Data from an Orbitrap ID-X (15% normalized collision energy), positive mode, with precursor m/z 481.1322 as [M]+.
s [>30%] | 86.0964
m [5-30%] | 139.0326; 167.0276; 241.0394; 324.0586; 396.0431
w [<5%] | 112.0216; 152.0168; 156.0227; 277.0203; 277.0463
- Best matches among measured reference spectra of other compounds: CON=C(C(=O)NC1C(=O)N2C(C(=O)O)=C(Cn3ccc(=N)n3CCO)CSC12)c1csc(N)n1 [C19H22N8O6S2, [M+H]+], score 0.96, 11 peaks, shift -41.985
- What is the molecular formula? C19H25N6O5S2+
- Best-matching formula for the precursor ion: C19H25N6O5S2+
- Main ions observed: 396.0431 C14H14N5O5S2+, 324.0586 C12H14N5O2S2+, 167.0276 C7H7N2OS+, 139.0326 C6H7N2S+, 112.0216 C5H6NS+, 86.0964 C5H12N+
- Likely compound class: Lactams / Beta lactams
- Identify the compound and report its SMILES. CON=C(C(=O)NC1C(=O)N2C(C(=O)O)=C(C[N+]3(C)CCCC3)CSC12)c1csc(N)n1
- Name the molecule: cefepime
